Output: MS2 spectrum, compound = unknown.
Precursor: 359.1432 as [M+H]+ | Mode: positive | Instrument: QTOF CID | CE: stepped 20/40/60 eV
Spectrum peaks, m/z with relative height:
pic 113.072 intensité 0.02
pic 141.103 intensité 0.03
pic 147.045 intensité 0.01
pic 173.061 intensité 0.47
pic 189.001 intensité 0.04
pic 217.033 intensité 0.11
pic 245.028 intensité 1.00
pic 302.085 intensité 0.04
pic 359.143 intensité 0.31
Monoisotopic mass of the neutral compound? 358.1351
Give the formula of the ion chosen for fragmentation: C19H23N2O3S+
Key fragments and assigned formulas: 245.028 C13H9O3S+; 217.033 C12H9O2S+; 189.001 C10H5O2S+
Any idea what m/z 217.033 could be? C12H9O2S+
Seeing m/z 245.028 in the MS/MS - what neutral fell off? C6H14N2
Anyone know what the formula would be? C19H22N2O3S
Degree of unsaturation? 10
Substructures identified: amide, tertiary amine, benzene ring, thiophene
Translate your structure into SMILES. CN1CCCN(C(=O)c2ccc(-c3ccc4c(c3)OCCO4)s2)CC1
